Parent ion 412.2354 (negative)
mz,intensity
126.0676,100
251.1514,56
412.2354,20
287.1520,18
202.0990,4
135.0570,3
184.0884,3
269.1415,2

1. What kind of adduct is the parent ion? [M-H]-
2. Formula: C22H31N5O3
3. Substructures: amide; urea; benzene ring
4. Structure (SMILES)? CC(C)(NC(=O)c1ccccc1)c1noc(CCCNC(=O)NC2CCCCC2)n1
5. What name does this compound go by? N-[2-(5-{3-[(cyclohexylcarbamoyl)amino]propyl}-1,2,4-oxadiazol-3-yl)propan-2-yl]benzamide
6. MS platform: Bruker timsTOF Pro 2
7. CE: 20/40/60 eV combined
8. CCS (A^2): 212.4
